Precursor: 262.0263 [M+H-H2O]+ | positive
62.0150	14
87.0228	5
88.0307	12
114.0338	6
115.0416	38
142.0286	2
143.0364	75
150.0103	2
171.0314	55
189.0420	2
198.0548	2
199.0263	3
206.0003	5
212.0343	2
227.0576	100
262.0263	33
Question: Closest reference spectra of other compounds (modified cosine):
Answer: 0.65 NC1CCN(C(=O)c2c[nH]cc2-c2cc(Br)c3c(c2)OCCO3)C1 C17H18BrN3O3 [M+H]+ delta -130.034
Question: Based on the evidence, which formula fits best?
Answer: C13H10ClNO4
Question: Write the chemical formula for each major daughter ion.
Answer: 227.0576 C13H9NO3+, 171.0314 C10H5NO2+, 88.0307 C7H4+
Question: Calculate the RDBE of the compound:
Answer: 9
Question: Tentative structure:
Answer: O=C(O)c1c[nH]cc1-c1cc(Cl)c2c(c1)OCCO2
Question: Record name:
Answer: 4-(8-chloro-2,3-dihydro-1,4-benzodioxin-6-yl)-1H-pyrrole-3-carboxylic acid
Question: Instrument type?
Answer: Orbitrap ID-X, MSn scans merged into one pseudo-MS2
Question: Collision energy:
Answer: merged NCE 20/30/40/60
